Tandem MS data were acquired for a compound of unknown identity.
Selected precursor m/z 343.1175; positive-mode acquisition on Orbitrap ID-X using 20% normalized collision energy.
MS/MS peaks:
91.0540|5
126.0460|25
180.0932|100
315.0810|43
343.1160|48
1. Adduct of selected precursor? [M+H]+
2. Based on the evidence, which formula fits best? C15H14F4N4O
3. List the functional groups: aniline nitrogen; pyridine; pyrrolidine; pyrimidine; trifluoromethyl; aryl fluoride
4. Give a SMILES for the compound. Fc1cnc(N2CCC(COc3cccc(C(F)(F)F)n3)C2)nc1
